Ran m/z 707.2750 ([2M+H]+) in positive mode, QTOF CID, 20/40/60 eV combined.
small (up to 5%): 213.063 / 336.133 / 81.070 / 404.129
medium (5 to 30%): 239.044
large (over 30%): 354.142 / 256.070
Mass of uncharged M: 353.1351. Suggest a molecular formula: C17H18F3N3O2. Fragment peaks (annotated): 354.142 C17H19F3N3O2+, 213.063 C10H8F3N2+. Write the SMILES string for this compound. C1CC(NC(=O)c2ccc(-n3ccc(C(F)(F)F)n3)cc2)CCC1O. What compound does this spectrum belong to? N-(4-hydroxycyclohexyl)-4-[3-(trifluoromethyl)-1H-pyrazol-1-yl]benzamide.
